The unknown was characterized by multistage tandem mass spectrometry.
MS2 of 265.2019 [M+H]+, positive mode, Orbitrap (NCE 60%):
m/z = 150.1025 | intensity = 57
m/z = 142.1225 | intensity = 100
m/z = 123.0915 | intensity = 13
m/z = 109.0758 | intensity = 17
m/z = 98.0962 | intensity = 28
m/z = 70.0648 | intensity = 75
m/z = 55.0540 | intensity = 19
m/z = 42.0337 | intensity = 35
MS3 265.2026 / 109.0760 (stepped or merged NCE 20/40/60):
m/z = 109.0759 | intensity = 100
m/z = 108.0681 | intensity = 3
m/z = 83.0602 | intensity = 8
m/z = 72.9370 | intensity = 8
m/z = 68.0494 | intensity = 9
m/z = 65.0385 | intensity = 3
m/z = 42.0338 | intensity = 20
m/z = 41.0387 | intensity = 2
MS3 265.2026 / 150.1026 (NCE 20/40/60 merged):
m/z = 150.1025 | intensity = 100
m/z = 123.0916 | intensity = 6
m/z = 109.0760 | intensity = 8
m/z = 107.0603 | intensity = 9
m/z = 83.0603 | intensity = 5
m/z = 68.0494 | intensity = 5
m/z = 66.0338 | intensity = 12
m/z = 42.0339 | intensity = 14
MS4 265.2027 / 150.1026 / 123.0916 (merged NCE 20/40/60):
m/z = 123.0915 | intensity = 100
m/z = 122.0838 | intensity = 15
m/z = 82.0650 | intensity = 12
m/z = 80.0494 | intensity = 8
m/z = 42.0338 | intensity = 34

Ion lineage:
C14H25N4O+, minus C8H16N2O gives C6H9N2+
C14H25N4O+, minus C6H13NO gives C8H12N3+, minus CHN gives C7H11N2+
What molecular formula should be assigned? C14H24N4O
Predicted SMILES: Cc1cc(NCCN2CCOC(C)(C)C2)nc(C)n1
